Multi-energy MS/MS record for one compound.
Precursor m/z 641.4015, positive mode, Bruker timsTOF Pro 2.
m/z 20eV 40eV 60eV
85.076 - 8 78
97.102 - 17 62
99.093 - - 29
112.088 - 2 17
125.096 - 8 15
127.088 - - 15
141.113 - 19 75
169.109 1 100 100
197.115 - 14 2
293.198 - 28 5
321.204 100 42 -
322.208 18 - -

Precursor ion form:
[2M+H]+
Which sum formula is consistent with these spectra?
C15H24N6O2
What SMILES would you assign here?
O=C(CC1CCCCC1)N1CCN(C(=O)Cn2cnnn2)CC1
